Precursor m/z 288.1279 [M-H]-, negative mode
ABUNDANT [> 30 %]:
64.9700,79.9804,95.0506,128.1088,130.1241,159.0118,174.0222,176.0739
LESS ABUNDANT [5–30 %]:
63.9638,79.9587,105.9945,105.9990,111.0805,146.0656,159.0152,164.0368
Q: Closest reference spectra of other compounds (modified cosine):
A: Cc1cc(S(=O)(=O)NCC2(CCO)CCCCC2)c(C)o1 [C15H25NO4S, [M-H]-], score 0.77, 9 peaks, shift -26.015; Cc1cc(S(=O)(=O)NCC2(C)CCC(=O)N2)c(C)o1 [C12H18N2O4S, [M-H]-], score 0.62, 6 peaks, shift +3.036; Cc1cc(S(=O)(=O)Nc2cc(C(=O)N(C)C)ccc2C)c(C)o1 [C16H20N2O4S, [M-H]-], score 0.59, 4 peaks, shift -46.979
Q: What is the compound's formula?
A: C13H23NO4S
Q: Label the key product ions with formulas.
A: 130.1241 C7H16NO-; 128.1088 C7H14NO-; 95.0506 C6H7O-; 79.9804 H2NO2S-; 64.9700 HO2S-
Q: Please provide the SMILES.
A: Cc1cc(S(=O)(=O)NC(CCO)C(C)(C)C)c(C)o1
Q: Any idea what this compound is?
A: N-(1-hydroxy-4,4-dimethylpentan-3-yl)-2,5-dimethylfuran-3-sulfonamide
Q: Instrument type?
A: Bruker timsTOF Pro 2
Q: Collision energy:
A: 40 eV
Q: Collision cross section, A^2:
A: 166.1
